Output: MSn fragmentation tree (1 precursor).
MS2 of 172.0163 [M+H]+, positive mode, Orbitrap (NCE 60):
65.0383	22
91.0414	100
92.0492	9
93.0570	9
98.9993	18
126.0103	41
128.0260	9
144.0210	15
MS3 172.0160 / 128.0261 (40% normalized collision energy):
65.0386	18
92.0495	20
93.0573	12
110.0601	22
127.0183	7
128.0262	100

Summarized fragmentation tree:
C7H7ClNO2+, minus CO2 gives C6H7ClN+
Chemical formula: C7H6ClNO2
Compound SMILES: Cc1c(Cl)cncc1C(=O)O
What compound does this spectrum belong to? 5-Chloro-4-methylnicotinic acid
